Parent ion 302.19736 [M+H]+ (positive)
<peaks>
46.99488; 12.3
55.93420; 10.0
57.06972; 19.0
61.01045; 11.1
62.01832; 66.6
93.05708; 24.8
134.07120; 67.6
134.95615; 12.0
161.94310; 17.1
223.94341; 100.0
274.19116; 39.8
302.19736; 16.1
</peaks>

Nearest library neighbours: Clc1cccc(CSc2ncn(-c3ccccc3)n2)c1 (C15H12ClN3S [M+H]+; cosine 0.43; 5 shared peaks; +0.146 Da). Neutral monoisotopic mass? 301.1903. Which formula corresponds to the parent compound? C16H23N5O. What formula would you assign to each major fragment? 93.05708 C6H7N+, 57.06972 C4H9+. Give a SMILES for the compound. CC(C)(C)CC(C)CC(=O)Nc1ccccc1-c1nn[nH]n1. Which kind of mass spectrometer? Orbitrap ID-X. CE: stepped or merged NCE 20/30/60.
